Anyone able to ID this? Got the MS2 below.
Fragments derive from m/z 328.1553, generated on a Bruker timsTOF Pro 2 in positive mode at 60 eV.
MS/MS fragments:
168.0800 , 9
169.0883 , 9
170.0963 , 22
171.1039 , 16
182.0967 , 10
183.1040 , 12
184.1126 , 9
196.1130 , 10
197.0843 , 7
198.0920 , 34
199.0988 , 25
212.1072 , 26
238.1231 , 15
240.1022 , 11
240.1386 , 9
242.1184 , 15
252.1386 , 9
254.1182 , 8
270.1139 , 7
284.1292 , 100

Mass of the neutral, [M+H]+ basis: 328.1553 - 1.0073 = 327.1480 Da
Mass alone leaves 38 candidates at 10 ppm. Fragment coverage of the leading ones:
C19H21NO4 +3.0 ppm, 100%
C17H18FN5O -4.6 ppm, 100%
C11H25N3O6S +4.9 ppm, 95%
Result: C19H21NO4 (+3.0 ppm, RDBE 10). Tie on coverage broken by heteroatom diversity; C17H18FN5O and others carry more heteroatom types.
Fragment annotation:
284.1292 C17H18NO3+, loss of C2H4O
242.1184 C15H16NO2+, loss of C4H6O2
240.1022 C15H14NO2+, loss of C4H8O2
238.1231 C16H16NO+, loss of C3H6O3
212.1072 C14H14NO+, loss of C5H8O3
198.0920 C13H12NO+, loss of C6H10O3
170.0963 C12H12N+, loss of C7H10O4
Rough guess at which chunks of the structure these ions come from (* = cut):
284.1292 *C(C(=O)O)C(*)c1cncc(-c2c(C)cc(OC)cc2C)c1
242.1184 *OC(*)c1cncc(-c2c(C)cc(OC)cc2C)c1
240.1022 *OC(*)c1cncc(-c2c(C)cc(OC)cc2C)c1
212.1072 *c1cncc(-c2c(C)cc(OC)cc2C)c1
Our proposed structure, c1(-c2cncc(C3OCCC3C(=O)O)c2)c(C)cc(OC)cc1C, matches the formula C19H21NO4.
